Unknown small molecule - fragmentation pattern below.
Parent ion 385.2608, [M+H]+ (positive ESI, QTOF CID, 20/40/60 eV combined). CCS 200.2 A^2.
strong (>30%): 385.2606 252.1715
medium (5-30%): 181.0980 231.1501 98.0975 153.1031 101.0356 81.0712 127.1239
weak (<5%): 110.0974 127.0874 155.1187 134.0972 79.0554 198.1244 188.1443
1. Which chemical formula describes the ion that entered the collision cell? C22H33N4O2+
2. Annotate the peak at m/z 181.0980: C9H13N2O2+
3. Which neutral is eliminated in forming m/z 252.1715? C9H11N
4. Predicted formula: C22H32N4O2
5. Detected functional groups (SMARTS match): lactam, tertiary amine, urea, benzene ring, piperazine
6. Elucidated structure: CCC(CNC(=O)N1CC(=O)NC2CCCCC21)N1CCc2ccccc2C1
